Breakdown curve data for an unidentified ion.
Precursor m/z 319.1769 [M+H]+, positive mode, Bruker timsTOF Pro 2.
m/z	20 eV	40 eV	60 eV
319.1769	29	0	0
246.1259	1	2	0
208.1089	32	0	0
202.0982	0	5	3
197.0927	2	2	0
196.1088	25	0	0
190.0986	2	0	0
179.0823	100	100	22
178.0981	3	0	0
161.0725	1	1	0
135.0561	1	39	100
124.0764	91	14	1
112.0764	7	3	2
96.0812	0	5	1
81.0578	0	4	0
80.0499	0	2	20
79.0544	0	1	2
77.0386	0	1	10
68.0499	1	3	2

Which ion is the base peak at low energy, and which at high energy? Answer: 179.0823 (C9H11N2O2+) and 135.0561 (C7H7N2O+), respectively.
Formula: C16H22N4O3
Smiles: CCc1onc(C)c1CNC(=O)c1n[nH]c2c1CC(C)OC2C
